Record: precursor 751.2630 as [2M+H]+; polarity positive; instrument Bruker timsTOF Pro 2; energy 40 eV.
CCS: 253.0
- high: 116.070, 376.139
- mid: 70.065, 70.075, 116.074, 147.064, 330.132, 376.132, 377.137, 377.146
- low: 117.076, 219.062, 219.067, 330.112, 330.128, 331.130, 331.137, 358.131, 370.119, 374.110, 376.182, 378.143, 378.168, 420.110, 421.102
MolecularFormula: C17H20F3NO5
Fragmentation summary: 116.070 C5H10NO2+; 70.065 C4H8N+
Structure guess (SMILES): COc1cc(CCC(=O)N2CCCC2C(=O)O)ccc1OCC(F)(F)F
